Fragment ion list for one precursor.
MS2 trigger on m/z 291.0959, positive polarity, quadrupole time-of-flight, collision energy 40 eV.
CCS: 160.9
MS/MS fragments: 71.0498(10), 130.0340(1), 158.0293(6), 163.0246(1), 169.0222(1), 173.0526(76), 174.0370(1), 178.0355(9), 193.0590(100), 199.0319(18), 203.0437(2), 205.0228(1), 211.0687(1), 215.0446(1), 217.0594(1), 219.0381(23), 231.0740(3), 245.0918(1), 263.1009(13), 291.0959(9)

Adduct [M+H]+ -> M = 291.0959 - 1.0073 = 290.0886 Da
Of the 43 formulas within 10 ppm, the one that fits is C12H13F3N2O3 (+2.7 ppm, RDBE 6).
Fragment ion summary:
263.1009 C11H14F3N2O2+, loss of carbon monoxide (CO)
231.0740 C10H10F3N2O+, loss of C2H4O2
219.0381 C8H6F3N2O2+, loss of C4H8O
193.0590 C7H8F3N2O+, loss of C5H6O2
178.0355 C6H5F3N2O+, loss of C6H9O2
173.0526 C7H7F2N2O+, loss of C5H7FO2
71.0498 C4H7O+, loss of C8H7F3N2O2
Possible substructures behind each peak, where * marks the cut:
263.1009 *CCC(*)C(=O)Nc1cnc(C(F)(F)F)cc1OC
219.0381 *C(=O)Nc1cnc(C(F)(F)F)cc1OC
193.0590 *Nc1cnc(C(F)(F)F)cc1OC
178.0355 *Nc1cnc(C(F)(F)F)cc1O*
The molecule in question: N-[4-methoxy-6-(trifluoromethyl)pyridin-3-yl]oxolane-2-carboxamide (C12H13F3N2O3), SMILES COc1cc(C(F)(F)F)ncc1NC(=O)C1CCCO1.
